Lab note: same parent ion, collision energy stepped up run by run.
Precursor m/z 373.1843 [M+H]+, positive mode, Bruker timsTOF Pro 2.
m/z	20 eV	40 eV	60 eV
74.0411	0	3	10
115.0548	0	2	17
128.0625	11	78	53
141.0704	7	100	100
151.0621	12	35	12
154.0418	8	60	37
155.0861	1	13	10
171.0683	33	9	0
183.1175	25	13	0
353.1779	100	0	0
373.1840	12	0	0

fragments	353.1779 C20H22FN4O+, 171.0683 C6H8FN4O+, 155.0861 C12H11+, 154.0418 C6H5FN3O+, 151.0621 C6H7N4O+
formula	C20H22F2N4O
smiles	Cn1ncc(NC(=O)NCC(C)(C)c2ccc3ccccc3c2)c1C(F)F
